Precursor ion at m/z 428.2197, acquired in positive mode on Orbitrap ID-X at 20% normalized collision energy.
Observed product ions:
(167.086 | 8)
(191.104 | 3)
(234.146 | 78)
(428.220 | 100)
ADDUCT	[M+H]+
FRAGMENTS	234.146 C10H16N7+; 167.086 C13H11+
FORMULA	C24H25N7O
GROUPS	amide, benzene ring, piperazine, pyrimidine
SMILES	CCn1nnc2c(N3CCN(C(=O)Cc4ccc(-c5ccccc5)cc4)CC3)ncnc21
